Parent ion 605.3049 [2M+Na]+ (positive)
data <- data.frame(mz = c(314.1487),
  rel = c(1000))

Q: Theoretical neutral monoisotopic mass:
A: 291.1583
Q: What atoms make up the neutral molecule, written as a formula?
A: C15H21N3O3
Q: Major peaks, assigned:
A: 314.1487 C15H21N3NaO3+
Q: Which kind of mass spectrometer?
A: Bruker timsTOF Pro 2
Q: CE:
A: 40 eV
Q: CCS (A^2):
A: 241.2
